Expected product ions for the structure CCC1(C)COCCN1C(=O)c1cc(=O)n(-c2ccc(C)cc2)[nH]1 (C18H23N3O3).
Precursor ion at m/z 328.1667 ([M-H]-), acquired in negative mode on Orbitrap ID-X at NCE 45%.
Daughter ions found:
| m/z | rel. int. | ion |
|---|---|---|
| 328.166 | 999 | C18H22N3O3- |
| 300.172 | 208 | C17H22N3O2- |
| 284.140 | 80 | C16H18N3O2- |
| 242.093 | 29 | C13H12N3O2- |
| 201.066 | 42 | C11H9N2O2- |
| 173.072 | 107 | C10H9N2O- |
| 171.056 | 628 | C10H7N2O- |
| 131.061 | 236 | C8H7N2- |
| 130.066 | 243 |  |
| 65.998 | 188 | C3NO- |
| 41.998 | 148 | CNO- |
| 40.019 | 134 | C2H2N- |
